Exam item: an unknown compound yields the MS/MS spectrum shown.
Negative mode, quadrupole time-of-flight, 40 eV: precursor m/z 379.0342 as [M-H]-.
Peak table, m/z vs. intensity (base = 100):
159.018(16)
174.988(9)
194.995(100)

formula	C14H13Cl2F3N4O
smiles	Cn1cc(Cl)cc1C(=O)NCCNc1ncc(C(F)(F)F)cc1Cl
